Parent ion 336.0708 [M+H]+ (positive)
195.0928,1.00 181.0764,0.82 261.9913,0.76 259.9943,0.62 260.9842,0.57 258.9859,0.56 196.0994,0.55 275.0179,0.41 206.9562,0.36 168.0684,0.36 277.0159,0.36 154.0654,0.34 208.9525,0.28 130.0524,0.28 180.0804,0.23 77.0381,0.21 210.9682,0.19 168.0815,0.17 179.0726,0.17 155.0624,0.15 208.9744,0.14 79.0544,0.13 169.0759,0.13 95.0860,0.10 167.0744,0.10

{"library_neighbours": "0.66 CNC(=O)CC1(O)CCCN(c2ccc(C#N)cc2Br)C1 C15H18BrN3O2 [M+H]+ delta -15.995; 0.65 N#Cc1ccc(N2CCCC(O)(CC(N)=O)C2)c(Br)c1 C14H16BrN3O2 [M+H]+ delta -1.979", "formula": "C15H18BrN3O", "fragments": "259.9943 C12H9BrN2+; 195.0928 C13H11N2+; 181.0764 C12H9N2+", "diagnostic_ions": "77.0381 = phenyl", "smiles": "N#Cc1cc(Br)ccc1N1CCCC(CCC(N)=O)C1", "instrument": "Bruker timsTOF Pro 2", "collision_energy": "60 eV", "ccs": "167.1"}
